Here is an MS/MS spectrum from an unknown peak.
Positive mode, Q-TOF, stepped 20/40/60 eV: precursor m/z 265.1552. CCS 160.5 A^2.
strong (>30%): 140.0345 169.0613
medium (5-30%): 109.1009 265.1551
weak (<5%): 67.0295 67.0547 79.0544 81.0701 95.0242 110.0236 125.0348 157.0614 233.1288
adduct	[M+H-H2O]+
neutral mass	282.1580
precursor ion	C14H21N2O3+
fragments	169.0613 C7H9N2O3+; 140.0345 C6H6NO3+; 109.1009 C8H13+
formula	C14H22N2O4
rdbe	5
groups	amide; alcohol; methoxy
name	N-[(1-hydroxy-2,2-dimethylcyclopentyl)methyl]-3-(methoxymethyl)-1,2-oxazole-4-carboxamide
smiles	COCc1nocc1C(=O)NCC1(O)CCCC1(C)C
